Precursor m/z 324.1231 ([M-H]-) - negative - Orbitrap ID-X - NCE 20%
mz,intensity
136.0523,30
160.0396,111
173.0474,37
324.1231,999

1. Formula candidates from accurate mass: C13H20N5O3P (0.0 ppm), C7H19F4N7OS (-1.3 ppm), C19H19NO4 (-3.2 ppm); 24 CHNOPSFCl formulas within 5 ppm
2. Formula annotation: C19H19NO4
3. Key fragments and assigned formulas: 173.0474 C10H7NO2-, 160.0396 C9H6NO2-, 136.0523 C8H8O2-
4. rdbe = 11
5. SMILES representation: COc1ccc(CCNc2cc(=O)oc3ccccc23)cc1OC
